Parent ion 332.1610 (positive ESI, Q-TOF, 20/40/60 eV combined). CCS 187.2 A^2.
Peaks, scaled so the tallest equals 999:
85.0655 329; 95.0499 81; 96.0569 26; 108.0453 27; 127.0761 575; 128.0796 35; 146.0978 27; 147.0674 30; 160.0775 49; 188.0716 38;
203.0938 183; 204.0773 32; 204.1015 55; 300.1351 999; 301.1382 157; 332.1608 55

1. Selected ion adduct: [M+H]+
2. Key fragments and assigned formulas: 300.1351 C16H18N3O3+; 204.0773 C10H10N3O2+; 203.0938 C12H13NO2+; 188.0716 C11H10NO2+; 160.0775 C10H10NO+; 127.0761 C7H11O2+; 95.0499 C6H7O+; 85.0655 C5H9O+
3. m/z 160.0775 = C10H10NO+
4. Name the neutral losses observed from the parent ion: CH4O (methanol) to 300.1351
5. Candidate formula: C17H21N3O4
6. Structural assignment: COCCC1(C(=O)Nc2ccc(OCc3noc(C)n3)cc2)CC1
